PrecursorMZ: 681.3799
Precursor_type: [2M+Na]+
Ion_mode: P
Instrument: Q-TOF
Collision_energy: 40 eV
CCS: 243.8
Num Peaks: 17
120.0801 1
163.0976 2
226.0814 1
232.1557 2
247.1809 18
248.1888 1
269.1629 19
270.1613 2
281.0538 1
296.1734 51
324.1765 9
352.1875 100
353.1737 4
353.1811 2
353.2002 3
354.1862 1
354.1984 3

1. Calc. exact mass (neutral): 329.1964
2. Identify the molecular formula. C16H23N7O
3. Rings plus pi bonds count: 9
4. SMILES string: O=C(C1CCCN(c2ccc3nnnn3n2)C1)N1CCCCCC1
